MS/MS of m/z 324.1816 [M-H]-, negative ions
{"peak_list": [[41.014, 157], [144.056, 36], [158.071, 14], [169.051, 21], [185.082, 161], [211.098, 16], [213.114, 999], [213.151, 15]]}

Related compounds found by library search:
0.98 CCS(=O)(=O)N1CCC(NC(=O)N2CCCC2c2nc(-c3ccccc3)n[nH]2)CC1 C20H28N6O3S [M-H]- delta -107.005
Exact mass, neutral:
325.1903
Possible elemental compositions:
C17H27NO5 (-0.1 ppm), C18H31NS2 (-2.8 ppm), C18H23N5O (-4.3 ppm); 11 CHNOPSFCl formulas within 5 ppm
What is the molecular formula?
C18H23N5O
Which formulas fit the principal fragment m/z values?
213.114 C12H13N4-, 185.082 C10H9N4-, 144.056 C8H6N3-, 41.014 CHN2-
Write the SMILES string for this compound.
O=C(NC1CCCC1)N1CCCC1c1nc(-c2ccccc2)n[nH]1
Which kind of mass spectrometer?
Orbitrap ID-X
CE:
NCE 60%
